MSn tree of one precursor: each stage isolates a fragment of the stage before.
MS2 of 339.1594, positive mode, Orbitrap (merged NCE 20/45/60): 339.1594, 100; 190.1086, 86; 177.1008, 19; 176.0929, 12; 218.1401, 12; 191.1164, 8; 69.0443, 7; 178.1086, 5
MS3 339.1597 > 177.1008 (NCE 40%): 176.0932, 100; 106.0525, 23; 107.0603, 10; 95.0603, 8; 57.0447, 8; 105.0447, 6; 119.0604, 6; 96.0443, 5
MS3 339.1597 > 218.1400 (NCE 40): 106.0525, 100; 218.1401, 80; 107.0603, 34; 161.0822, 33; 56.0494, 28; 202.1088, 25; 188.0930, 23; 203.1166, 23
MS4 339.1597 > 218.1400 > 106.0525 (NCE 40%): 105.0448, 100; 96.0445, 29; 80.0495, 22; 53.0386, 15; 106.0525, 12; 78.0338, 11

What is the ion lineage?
C14H23N6O2S+ -(C6H12NO2S)-> C8H11N5+
C14H23N6O2S+ -(C3H7NO2S)-> C11H16N5+
1. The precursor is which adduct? [M+H]+
2. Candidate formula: C14H22N6O2S
3. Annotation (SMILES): CCS(=O)(=O)N1CCN(c2nnc(-c3cccn3C)n2C)CC1
